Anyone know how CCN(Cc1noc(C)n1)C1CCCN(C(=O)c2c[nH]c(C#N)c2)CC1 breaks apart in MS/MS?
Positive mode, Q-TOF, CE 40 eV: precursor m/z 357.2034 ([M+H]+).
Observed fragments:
Product m/z;I(rel)
81.0701;0.030
96.0811;0.197
98.0965;1.000
112.1123;0.508
119.0242;0.777
186.1028;0.024
187.0868;0.026
214.0994;0.023
216.1135;0.169
230.1295;0.202
CCS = 187.6
